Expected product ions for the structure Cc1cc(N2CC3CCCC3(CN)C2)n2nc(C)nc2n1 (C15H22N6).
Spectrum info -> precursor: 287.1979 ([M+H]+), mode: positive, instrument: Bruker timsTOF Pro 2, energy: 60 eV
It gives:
INTENSE at m/z 176.094 [C8H10N5+]	123.067.
MODERATE at m/z 164.094 [C7H10N5+]	108.056	82.040	91.055 [C7H7+]	147.067 [C7H7N4+]	77.039 [C6H5+].
Collision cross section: 171.3
